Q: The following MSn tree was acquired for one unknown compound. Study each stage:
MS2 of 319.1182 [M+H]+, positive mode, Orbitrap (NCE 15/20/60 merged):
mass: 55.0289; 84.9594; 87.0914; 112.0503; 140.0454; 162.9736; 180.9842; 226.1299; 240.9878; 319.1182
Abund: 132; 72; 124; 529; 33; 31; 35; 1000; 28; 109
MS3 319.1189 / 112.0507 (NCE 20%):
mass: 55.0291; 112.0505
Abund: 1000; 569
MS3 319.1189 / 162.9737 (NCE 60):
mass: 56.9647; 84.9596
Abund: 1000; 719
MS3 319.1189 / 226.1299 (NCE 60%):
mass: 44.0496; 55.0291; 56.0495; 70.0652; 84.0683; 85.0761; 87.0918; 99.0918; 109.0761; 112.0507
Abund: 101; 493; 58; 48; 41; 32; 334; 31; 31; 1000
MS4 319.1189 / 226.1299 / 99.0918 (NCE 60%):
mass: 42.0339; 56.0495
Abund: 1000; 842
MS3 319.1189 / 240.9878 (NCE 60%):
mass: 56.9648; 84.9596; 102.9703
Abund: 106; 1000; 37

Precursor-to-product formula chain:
C10H19N6O4S+, minus C6H13N3O3S gives C4H6N3O+
C10H19N6O4S+, minus CH3NO2S gives C9H16N5O2+, minus C4H5N3O2 gives C5H11N2+
formula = C10H18N6O4S
smiles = CNS(=O)(=O)N1CCN(C(=O)Cn2ncn(C)c2=O)CC1
